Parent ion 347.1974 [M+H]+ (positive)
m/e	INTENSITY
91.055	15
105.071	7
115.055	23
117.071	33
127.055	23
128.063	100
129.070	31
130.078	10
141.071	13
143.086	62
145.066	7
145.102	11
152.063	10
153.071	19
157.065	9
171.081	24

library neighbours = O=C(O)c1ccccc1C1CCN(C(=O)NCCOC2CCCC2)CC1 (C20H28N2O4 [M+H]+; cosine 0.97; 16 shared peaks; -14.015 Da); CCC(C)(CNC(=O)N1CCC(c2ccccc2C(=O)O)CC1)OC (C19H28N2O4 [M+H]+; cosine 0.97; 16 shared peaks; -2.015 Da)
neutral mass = 346.1893
formula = C19H26N2O4
precursor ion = C19H27N2O4+
fragments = 171.081 C12H11O+, 153.071 C12H9+, 143.086 C11H11+, 129.070 C10H9+, 128.063 C10H8+, 127.055 C10H7+, 117.071 C9H9+, 115.055 C9H7+
rdbe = 8
smiles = c1ccc(C(=O)O)c(C2CCN(C(=O)NCC3(CC)COC3)CC2)c1
instrument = Bruker timsTOF Pro 2
collision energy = 60 eV
ccs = 185.1
